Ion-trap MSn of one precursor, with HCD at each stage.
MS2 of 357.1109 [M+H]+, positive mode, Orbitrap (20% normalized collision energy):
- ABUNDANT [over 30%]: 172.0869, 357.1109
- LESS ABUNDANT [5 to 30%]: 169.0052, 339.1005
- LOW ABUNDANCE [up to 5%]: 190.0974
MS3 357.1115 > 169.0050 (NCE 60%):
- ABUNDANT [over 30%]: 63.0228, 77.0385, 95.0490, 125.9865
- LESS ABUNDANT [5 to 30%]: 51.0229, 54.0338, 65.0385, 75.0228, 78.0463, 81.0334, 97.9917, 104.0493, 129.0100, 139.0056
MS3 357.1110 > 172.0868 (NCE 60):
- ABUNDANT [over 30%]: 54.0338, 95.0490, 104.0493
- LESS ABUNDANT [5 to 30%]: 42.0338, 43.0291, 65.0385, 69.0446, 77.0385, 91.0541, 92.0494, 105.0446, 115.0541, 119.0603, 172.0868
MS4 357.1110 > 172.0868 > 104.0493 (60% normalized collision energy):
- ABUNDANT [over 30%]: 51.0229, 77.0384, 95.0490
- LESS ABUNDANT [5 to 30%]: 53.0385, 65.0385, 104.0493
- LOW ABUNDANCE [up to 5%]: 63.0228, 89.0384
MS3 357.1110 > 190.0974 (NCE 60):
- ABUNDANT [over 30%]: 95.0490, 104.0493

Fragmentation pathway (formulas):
C18H18ClN4O2+ -(C10H12N4)-> C8H6ClO2+
C18H18ClN4O2+ -(C8H8ClNO2)-> C10H10N3+ -(C3H4N2)-> C7H6N+
{"formula": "C18H17ClN4O2", "smiles": "[nH]1nc(-c2ccccc2)nc1CCNC(=O)c1cc(Cl)cc(OC)c1"}
